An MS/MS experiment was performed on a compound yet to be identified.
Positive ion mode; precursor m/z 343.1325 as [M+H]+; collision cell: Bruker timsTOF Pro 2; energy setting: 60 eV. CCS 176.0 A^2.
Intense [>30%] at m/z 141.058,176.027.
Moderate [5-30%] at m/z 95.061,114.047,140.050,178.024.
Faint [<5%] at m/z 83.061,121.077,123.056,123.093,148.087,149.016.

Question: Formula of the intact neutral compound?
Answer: C18H19ClN4O
Question: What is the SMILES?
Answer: Cn1nccc1C1OCCC1NCc1cc(Cl)cc2cccnc12
